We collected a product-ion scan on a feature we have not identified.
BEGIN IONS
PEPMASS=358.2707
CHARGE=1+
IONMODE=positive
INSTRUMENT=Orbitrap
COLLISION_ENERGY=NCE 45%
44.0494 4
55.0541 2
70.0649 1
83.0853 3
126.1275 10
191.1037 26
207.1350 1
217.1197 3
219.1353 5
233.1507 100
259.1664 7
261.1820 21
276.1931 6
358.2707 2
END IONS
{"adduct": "[M+H]+", "formula": "C19H31N7", "smiles": "CC(C)Nc1nc(N2CCN(C3CCCCC3)CC2)nc2c1cnn2C", "name": "6-(4-CYCLOHEXYLPIPERAZIN-1-YL)-1-METHYL-N-(PROPAN-2-YL)-1H-PYRAZOLO[3,4-D]PYRIMIDIN-4-AMINE"}
